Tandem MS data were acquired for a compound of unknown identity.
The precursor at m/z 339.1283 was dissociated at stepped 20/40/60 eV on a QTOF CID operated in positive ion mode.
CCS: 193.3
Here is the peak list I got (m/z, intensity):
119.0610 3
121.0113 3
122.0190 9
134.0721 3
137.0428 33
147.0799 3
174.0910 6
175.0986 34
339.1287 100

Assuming [M+H]+, subtracting the adduct gives 339.1283 - 1.0073 = 338.1210 Da for the neutral.
Candidate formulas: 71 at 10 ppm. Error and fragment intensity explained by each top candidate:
C15H19FN4O2S -0.7 ppm, 100%
C18H18N4OS +2.6 ppm, 100%
C10H14N10O4 +3.2 ppm, 88%
Tie-break: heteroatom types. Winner C18H18N4OS (+2.6 ppm, RDBE 12); runner-up C15H19FN4O2S needs more element kinds.
Top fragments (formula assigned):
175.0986 C9H11N4+, loss of C9H8OS
137.0428 C8H9S+, loss of C10H10N4O
122.0190 C7H6S+, loss of C11H13N4O
121.0113 C7H5S+, loss of C11H14N4O
Possible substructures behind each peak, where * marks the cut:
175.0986 *Nc1cccc(-c2n[nH]c(C)n2)c1
137.0428 *Cc1ccc(SC)cc1
122.0190 *c1ccc(SC)cc1
121.0113 *c1ccc(SC)cc1
Formula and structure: C18H18N4OS; O=C(Cc1ccc(SC)cc1)Nc1cccc(-c2n[nH]c(C)n2)c1
